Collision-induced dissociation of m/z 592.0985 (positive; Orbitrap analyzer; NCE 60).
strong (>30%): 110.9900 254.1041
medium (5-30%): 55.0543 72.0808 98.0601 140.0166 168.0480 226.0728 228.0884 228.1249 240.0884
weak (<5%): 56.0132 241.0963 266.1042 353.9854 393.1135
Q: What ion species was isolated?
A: [M+H]+
Q: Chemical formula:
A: C23H26IN7O2S
Q: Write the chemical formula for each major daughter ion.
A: 110.9900 C5H3OS+, 98.0601 C5H8NO+, 55.0543 C4H7+
Q: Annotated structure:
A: O=C(NCCCNc1nc(Nc2cccc(NC(=O)N3CCCC3)c2)ncc1I)c1cccs1
